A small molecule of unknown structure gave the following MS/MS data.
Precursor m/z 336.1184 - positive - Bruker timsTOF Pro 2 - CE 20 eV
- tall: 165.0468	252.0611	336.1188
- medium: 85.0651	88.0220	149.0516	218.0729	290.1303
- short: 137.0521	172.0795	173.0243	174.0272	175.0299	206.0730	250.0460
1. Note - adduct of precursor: [M+H]+
2. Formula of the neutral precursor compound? C16H18FN3O2S
3. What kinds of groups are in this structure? amide; thioether; benzene ring; aryl fluoride
4. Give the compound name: 1-{4-[3-(2-fluorophenyl)-1,2,4-oxadiazol-5-yl]-1,3-thiazolidin-3-yl}-2,2-dimethylpropan-1-one
5. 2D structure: CC(C)(C)C(=O)N1CSCC1c1nc(-c2ccccc2F)no1
